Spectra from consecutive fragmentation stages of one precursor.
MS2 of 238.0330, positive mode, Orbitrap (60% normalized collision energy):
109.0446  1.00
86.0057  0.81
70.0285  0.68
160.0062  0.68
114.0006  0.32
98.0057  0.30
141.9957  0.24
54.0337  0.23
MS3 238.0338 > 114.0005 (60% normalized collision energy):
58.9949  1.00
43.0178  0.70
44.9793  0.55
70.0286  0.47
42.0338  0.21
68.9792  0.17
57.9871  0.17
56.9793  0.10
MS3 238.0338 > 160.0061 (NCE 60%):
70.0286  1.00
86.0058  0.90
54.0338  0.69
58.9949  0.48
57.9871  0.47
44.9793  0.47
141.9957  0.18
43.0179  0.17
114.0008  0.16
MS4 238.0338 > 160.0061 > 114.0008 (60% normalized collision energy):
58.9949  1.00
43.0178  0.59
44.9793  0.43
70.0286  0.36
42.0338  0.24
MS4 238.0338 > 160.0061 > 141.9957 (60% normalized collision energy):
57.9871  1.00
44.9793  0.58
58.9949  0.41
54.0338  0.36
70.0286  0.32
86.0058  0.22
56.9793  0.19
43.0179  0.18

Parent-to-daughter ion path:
C11H9FNO2S+ -(C7H5FO)-> C4H4NOS+
So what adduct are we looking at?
[M+H]+
Candidate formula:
C11H8FNO2S
Can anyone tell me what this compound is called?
2-[(2-fluorophenyl)methyl]-1,3-thiazole-5-carboxylic acid
What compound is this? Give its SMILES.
O=C(O)c1cnc(Cc2ccccc2F)s1
